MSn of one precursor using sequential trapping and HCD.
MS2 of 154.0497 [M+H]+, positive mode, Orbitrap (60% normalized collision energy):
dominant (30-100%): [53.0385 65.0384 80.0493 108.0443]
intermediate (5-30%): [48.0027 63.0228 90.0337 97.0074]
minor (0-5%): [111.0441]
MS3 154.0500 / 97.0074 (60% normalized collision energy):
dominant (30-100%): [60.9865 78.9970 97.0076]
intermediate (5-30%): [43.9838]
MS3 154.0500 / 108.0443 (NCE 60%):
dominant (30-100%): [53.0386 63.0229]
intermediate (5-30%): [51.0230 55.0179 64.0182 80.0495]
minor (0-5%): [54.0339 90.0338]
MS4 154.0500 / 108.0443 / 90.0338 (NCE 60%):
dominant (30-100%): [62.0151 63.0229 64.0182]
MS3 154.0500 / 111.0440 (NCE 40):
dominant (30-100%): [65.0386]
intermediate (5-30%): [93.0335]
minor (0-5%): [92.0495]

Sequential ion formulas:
C7H8NO3+, minus CH2O2 gives C6H6NO+, minus H2O gives C6H4N+
C7H8NO3+, minus CHNO gives C6H7O2+
{"formula": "C7H7NO3", "class": "Benzoic acids and derivatives", "smiles": "Nc1cc(C(=O)O)ccc1O", "name": "3-Amino-4-hydroxybenzoic acid", "reported_from": "Streptomyces griseus"}
